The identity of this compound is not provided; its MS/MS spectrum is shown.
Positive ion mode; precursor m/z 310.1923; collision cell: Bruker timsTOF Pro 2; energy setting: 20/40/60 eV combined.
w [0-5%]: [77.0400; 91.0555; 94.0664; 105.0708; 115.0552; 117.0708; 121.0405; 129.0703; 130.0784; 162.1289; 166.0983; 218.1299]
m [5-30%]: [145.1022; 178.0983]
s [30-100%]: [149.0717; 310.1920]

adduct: [M+H]+
formula: C19H23N3O
groups: amide, benzene ring, pyrrolidine, pyrazole
smiles: Cc1ccccc1C1CCCN1C(=O)c1[nH]nc2c1CCCC2
name: 3-[2-(2-methylphenyl)pyrrolidine-1-carbonyl]-4,5,6,7-tetrahydro-2H-indazole
